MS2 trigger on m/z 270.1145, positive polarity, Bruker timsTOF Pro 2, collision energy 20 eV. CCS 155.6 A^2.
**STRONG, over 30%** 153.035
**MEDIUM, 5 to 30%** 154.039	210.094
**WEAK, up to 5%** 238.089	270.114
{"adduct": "[M+H]+", "neutral_mass": "269.1063", "formula": "C13H16FNO4", "fragments": "210.094 C11H13FNO2+; 153.035 C8H6FO2+", "smiles": "c1c(F)ccc(OC)c1C(=O)NC(C)(C)C(=O)OC"}
